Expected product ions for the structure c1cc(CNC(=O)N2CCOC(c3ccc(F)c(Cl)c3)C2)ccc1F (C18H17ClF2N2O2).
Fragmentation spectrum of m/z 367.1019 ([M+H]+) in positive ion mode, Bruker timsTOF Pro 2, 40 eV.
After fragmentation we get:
# m/z (Th)  norm. int.  Ion
109.046  68
121.046  9
137.064  14  C8H8FN+
143.007  18
146.054  15
148.057  26
157.022  24
163.080  24
171.027  32
172.033  36
198.049  46
216.059  100  C10H12ClFNO+
Collision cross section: 185.8
